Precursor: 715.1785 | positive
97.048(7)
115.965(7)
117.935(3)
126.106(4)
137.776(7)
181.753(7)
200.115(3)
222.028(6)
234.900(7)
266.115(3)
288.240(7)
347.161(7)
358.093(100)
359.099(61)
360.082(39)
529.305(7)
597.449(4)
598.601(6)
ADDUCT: [2M+H]+
FORMULA: C16H15ClF3N3O
FRAGMENTS: 358.093 C16H16ClF3N3O+
SMILES: O=C(c1cnn(-c2cccc(Cl)c2)c1)N1CCC(C(F)(F)F)CC1
INSTRUMENT: Bruker timsTOF Pro 2
COLLISION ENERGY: 20 eV
CCS: 240.3
